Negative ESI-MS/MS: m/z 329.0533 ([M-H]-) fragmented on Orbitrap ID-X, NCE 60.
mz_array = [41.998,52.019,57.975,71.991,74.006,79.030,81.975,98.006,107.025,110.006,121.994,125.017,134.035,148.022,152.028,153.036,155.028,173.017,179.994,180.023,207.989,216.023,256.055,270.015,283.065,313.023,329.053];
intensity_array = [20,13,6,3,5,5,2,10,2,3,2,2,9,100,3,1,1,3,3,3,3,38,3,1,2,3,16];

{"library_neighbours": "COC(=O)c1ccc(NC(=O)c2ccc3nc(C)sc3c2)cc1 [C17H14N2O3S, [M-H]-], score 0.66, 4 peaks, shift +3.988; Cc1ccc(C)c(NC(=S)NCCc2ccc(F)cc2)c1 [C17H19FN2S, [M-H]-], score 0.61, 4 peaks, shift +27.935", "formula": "C15H14N4OS2", "fragments": "148.022 C8H6NS-; 134.035 C6H4N3O-; 41.998 CNO-", "diagnostic_ions": "41.998 = cyanate", "smiles": "Cc1nc2ccc(C(=O)Nc3c4c(nn3C)CSC4)cc2s1"}
